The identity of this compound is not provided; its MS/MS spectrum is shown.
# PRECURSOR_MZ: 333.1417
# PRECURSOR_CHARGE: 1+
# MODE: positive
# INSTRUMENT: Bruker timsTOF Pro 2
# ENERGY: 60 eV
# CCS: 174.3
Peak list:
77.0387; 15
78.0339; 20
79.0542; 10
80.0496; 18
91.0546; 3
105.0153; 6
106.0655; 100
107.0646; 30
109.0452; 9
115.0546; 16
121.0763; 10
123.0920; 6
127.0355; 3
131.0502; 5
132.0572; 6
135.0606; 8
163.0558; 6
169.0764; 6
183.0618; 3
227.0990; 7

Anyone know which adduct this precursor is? [M+H]+. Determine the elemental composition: C18H18F2N2O2. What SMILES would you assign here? CC(NC(=O)C1Cc2ccccc2OC1C(F)F)c1cccnc1. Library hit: (2RS,3RS)-2-(difluoromethyl)-N-[(1S)-1-(pyridin-3-yl)ethyl]-3,4-dihydro-2H-1-benzopyran-3-carboxamide.
